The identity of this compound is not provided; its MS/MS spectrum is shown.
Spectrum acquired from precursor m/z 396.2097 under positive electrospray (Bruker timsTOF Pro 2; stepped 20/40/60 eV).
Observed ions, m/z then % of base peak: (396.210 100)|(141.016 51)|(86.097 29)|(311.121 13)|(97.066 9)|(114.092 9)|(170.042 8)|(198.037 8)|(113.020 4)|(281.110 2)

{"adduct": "[M+H]+", "formula": "C20H27F2N3O3", "name": "2-[(3,4-difluorophenyl)formamido]-N-{[4-(piperidin-1-yl)oxan-4-yl]methyl}acetamide", "smiles": "O=C(CNC(=O)c1ccc(F)c(F)c1)NCC1(N2CCCCC2)CCOCC1"}
